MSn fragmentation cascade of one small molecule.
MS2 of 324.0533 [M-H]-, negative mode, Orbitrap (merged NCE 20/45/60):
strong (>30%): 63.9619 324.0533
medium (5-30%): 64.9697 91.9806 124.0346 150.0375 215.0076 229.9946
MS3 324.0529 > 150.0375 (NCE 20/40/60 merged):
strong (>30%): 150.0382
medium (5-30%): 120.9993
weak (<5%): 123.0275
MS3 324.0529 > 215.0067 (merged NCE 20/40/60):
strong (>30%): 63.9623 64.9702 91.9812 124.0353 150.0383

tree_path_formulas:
C15H15FNO2S2- -(C7H7FO2S)-> C8H8NS-
C15H15FNO2S2- -(C7H6F)-> C8H9NO2S2-
Formula	C15H16FNO2S2
Smiles	C(NS(=O)(=O)Cc1ccc(F)cc1)C1(c2cccs2)CC1
